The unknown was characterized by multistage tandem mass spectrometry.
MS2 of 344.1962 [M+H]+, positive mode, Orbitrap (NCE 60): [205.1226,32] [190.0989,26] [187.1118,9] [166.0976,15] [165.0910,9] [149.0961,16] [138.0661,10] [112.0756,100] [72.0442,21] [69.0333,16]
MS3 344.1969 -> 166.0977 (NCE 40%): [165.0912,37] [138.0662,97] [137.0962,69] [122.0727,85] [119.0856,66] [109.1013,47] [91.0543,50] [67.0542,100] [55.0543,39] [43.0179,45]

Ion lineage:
C19H26N3O3+ -(C11H14O2)-> C8H12N3O+
Question: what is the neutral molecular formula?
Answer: C19H25N3O3
Question: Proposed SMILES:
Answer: Cc1c(C)c2c(c(C)c1O)CCC(C)(C(=O)NCCn1cccn1)O2
